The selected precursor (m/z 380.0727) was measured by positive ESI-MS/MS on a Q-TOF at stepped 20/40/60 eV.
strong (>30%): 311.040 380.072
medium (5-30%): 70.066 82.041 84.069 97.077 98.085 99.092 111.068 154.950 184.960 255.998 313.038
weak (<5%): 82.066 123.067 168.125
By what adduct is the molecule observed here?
[M+H]+
Molecular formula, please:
C15H18BrN5O2
Structural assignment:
c1cc(Br)ccc1OCC(=O)N1CCN(Cc2nc[nH]n2)CC1
